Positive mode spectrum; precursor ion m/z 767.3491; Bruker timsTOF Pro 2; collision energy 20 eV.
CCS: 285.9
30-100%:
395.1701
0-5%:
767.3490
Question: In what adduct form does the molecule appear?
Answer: [2M+Na]+
Question: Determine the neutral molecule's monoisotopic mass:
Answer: 372.1798
Question: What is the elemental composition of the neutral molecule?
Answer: C19H24N4O4
